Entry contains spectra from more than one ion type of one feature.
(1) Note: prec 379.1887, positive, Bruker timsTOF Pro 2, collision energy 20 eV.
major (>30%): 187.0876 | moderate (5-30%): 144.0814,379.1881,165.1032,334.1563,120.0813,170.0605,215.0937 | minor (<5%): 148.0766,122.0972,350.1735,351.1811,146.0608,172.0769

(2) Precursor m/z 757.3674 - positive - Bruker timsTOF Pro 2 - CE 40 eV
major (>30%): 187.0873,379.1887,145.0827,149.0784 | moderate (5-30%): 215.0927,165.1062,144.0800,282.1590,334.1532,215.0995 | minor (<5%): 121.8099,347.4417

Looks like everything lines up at 378.1814 from 379.1887 as [M+H]+; 378.1801 from 757.3674 as [2M+H]+ neutral.
- Proposed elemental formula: C20H22N6O2
- Annotate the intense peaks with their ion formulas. from the [2M+H]+ precursor, 379.1887 C20H23N6O2+, 215.0927 C11H11N4O+
- Structure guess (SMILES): CC(NC(=O)c1cccc(N(C)C)c1)c1ccc(-n2cc(C(N)=O)nn2)cc1
